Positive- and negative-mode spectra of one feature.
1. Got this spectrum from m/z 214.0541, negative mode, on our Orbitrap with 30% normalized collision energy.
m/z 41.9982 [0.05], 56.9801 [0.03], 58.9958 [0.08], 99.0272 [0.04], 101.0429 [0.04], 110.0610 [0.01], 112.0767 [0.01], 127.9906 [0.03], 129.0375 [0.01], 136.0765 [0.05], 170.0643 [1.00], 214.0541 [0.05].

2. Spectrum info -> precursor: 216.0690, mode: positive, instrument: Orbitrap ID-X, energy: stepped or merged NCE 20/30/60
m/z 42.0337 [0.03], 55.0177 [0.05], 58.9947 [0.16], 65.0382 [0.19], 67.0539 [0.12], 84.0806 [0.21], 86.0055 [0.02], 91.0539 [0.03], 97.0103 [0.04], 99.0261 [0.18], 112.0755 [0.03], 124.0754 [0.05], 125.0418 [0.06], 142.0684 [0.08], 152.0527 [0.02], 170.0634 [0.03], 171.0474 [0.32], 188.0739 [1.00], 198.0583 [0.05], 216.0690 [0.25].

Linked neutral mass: 215.0614 from 214.0541 as [M-H]-; 215.0617 from 216.0690 as [M+H]+
{"formula": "C9H13NO3S", "fragments": "from the [M-H]- precursor, 170.0643 C8H12NOS-; 136.0765 C8H10NO-; 99.0272 C5H7S-; 58.9958 C2H3S-; 41.9982 CNO-", "smiles": "O=C(O)C1CSC2(CCCC2)C(=O)N1", "name": "(8S)-10-OXO-6-THIA-9-AZASPIRO[4.5]DECANE-8-CARBOXYLIC ACID"}
